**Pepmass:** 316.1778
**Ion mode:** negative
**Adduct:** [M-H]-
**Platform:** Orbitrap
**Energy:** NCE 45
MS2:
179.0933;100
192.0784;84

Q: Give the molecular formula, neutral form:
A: C16H23N5O2
Q: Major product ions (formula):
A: 179.0933 C8H11N4O-
